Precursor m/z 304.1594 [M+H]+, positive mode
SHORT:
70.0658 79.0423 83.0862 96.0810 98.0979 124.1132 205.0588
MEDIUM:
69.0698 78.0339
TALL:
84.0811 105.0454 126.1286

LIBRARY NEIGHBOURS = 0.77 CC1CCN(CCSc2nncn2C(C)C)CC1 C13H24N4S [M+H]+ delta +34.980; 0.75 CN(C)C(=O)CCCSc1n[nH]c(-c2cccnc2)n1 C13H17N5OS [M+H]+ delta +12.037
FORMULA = C15H21N5S
SMILES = CC1CCN(CCSc2n[nH]c(-c3ccccn3)n2)CC1
INSTRUMENT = Bruker timsTOF Pro 2
COLLISION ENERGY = 60 eV
CCS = 168.9
